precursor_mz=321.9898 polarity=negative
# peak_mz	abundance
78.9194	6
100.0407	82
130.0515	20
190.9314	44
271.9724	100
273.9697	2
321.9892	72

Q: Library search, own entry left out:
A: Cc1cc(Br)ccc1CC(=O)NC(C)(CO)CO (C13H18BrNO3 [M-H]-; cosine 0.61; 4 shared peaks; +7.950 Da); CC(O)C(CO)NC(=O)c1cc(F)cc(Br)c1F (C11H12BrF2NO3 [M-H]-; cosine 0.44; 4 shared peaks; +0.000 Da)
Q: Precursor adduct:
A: [M-H]-
Q: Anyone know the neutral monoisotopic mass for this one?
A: 322.9969
Q: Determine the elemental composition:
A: C11H12BrF2NO3
Q: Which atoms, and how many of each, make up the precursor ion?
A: C11H11BrF2NO3-
Q: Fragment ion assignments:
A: 271.9724 C10H8BrFNO2-; 190.9314 C6H2BrF2-; 130.0515 C5H8NO3-; 100.0407 C4H6NO2-; 78.9194 Br-
Q: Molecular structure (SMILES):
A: CC(CO)(CO)NC(=O)c1cc(F)cc(Br)c1F
Q: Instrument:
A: Bruker timsTOF Pro 2
Q: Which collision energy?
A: 20 eV
Q: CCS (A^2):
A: 158.5
